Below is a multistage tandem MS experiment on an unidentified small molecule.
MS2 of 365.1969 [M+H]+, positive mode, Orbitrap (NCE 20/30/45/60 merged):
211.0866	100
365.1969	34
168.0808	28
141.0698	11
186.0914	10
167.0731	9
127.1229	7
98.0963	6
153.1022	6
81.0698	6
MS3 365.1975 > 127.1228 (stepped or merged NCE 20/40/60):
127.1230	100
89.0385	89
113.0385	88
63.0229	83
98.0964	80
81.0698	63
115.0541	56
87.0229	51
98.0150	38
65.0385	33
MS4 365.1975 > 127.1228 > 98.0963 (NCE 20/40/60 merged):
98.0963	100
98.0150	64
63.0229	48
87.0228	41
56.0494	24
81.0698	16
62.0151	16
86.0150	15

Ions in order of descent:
C21H25N4O2+ -(C14H10N2O2)-> C7H15N2+ -(CH3N)-> C6H12N+
formula: C21H24N4O2
smiles: c1ccccc1-c1ccc(NC(=O)N2CC(=O)NC3CCCCC32)nc1C
